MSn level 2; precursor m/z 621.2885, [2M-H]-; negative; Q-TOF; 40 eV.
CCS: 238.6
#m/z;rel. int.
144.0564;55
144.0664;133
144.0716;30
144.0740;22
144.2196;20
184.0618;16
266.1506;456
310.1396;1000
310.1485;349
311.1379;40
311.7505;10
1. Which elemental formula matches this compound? C14H21N3O5
2. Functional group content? carboxylic acid; amide; morpholine; pyrazole
3. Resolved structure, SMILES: Cc1nn(C)c(C)c1OCC(=O)N1CCOCC1CC(=O)O
4. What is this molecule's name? 2-(4-{2-[(1,3,5-trimethyl-1H-pyrazol-4-yl)oxy]acetyl}morpholin-3-yl)acetic acid
